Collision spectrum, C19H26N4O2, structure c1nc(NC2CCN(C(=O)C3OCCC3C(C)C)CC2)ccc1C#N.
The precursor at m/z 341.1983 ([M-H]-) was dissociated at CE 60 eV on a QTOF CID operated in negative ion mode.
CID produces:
91.030:33 103.031:2 116.026:4 117.046:74 118.042:100 144.057:33 172.086:3 201.115:26
Ion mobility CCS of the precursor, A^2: 192.1
